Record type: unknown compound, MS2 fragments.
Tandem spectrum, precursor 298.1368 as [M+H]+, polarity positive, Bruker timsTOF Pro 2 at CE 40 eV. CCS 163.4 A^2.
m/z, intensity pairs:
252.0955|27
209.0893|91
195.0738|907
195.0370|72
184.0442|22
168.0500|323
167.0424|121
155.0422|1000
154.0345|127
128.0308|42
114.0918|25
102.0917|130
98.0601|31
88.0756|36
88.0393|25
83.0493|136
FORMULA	C14H17F2N3O2
GROUPS	amide; benzene ring; imidazole; aryl fluoride
SMILES	CON(C)C(=O)C(C(C)C)n1cnc2cc(F)c(F)cc21
